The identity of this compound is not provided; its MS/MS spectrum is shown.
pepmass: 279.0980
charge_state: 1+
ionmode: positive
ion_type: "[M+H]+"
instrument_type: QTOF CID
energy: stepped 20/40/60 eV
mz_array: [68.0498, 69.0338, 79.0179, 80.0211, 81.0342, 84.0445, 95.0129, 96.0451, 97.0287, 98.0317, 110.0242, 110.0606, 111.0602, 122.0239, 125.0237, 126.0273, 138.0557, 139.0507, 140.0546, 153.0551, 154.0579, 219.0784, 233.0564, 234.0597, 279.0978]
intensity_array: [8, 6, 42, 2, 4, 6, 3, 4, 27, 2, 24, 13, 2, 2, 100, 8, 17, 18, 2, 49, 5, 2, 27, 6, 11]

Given [M+H]+, one obtains M = 279.0980 - 1.0073 = 278.0907 Da.
Within 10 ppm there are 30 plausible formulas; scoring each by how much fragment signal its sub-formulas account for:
C13H14N2O5 +1.6 ppm, 95%
C11H16F2N2O2S +2.4 ppm, 98%
C10H15FN2O6 -2.5 ppm, 95%
Tie-break: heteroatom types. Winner C13H14N2O5 (+1.6 ppm, RDBE 8); runner-up C11H16F2N2O2S needs more element kinds.
With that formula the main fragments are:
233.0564 C11H9N2O4+, loss of ethanol (C2H6O)
153.0551 C8H9O3+, loss of C5H6N2O2
139.0507 C6H7N2O2+, loss of C7H8O3
125.0237 C6H5O3+, loss of C7H10N2O2
110.0242 C5H4NO2+, loss of C8H11NO3
97.0287 C5H5O2+, loss of C8H10N2O3
79.0179 C5H3O+, loss of C8H12N2O4
Fragment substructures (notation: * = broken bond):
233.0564 *C(=O)c1ccc(CNC(=O)c2cc(C)on2)o1
153.0551 *Cc1ccc(C(=O)OCC)o1
139.0507 *CNC(=O)c1cc(C)on1
110.0242 *C(=O)c1cc(C)on1
It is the C13H14N2O5 compound drawn as CCOC(=O)c1ccc(CNC(=O)c2cc(C)on2)o1.
Other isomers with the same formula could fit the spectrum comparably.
